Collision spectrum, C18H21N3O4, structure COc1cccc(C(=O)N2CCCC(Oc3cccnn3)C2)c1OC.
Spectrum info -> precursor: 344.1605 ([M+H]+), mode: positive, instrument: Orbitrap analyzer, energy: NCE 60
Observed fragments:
165.055 ... 999 (C9H9O3+) | 122.036 ... 203 (C7H6O2+) | 150.031 ... 67 (C8H6O3+) | 168.042 ... 35 | 121.028 ... 27 (C7H5O2+) | 95.049 ... 24 (C6H7O+).
